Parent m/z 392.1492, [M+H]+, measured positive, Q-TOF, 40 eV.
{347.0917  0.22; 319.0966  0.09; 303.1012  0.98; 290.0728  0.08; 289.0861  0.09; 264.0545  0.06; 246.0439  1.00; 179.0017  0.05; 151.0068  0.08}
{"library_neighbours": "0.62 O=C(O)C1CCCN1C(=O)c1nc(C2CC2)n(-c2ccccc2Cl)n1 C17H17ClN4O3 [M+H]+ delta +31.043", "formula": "C18H22ClN5O3", "fragments": "347.0917 C16H16ClN4O3+; 303.1012 C15H16ClN4O+; 246.0439 C12H9ClN3O+", "neutral_losses": "C2H7N (dimethylamine or ethylamine) to 347.0917", "rdbe": "10", "smiles": "CN(C)CCN(CC(=O)O)C(=O)c1nc(C2CC2)n(-c2ccccc2Cl)n1"}
